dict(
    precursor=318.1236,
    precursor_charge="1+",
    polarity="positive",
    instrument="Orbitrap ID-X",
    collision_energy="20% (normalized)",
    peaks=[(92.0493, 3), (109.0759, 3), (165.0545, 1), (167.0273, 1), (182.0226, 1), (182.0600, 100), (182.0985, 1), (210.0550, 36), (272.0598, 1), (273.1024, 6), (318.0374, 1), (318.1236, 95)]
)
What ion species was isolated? [M+H]+
Formula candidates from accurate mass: C19H15N3O2 (-0.3 ppm), C10H17FN7O2P (-0.7 ppm), C13H21Cl2N5 (-3.4 ppm), C16H16FN3O3 (-3.9 ppm), C10H24ClN3O4S (-4.0 ppm); 26 CHNOPSFCl formulas within 5 ppm
Predicted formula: C19H15N3O2
Key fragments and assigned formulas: 273.1024 C18H13N2O+; 210.0550 C13H8NO2+; 182.0600 C12H8NO+
Putative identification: 2-(2-oxobenzo[cd]indol-1(2H)-yl)-N-(3-pyridinylmethyl)acetamide
Enter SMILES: O=C(CN1C(=O)c2cccc3cccc1c23)NCc1cccnc1
